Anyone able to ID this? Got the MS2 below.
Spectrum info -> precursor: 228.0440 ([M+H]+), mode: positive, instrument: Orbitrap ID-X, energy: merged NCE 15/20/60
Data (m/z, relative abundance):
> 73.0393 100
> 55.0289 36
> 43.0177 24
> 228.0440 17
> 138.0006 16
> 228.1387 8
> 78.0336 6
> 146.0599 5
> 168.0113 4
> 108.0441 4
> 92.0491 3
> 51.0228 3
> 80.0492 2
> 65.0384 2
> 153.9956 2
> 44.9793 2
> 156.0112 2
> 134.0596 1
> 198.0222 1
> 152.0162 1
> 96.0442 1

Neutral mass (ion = [M+H]+): 228.0440 - 1.0073 = 227.0367 Da.
Even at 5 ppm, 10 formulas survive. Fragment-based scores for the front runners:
C6H3F2N7O 0.0 ppm, 36%
C8H9N3O3S +1.2 ppm, 98%
C6H11F2N3S2 +2.1 ppm, 22%
C8H7ClFN5 -3.0 ppm, 25%
C5H10FN3O4S -3.9 ppm, 80%
The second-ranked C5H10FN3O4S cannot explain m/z 138.0006, whereas C8H9N3O3S assigns it as C6H4NOS+.
Given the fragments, C8H9N3O3S is the most plausible formula (+1.2 ppm; RDBE 6).
My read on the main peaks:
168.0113 C7H6NO2S+, loss of CH4N2O
138.0006 C6H4NOS+, loss of C2H6N2O2
108.0441 C6H6NO+, loss of C2H4N2O2S
78.0336 C5H4N+, loss of C3H6N2O3S
73.0393 C2H5N2O+, loss of C6H5NO2S
55.0289 C2H3N2+, loss of C6H7NO3S
43.0177 C2H3O+, loss of C6H7N3O2S
Identified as NNC(=O)CSc1ccccc1[N+](=O)[O-] (molecular formula C8H9N3O3S).
Class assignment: Nitrobenzenes
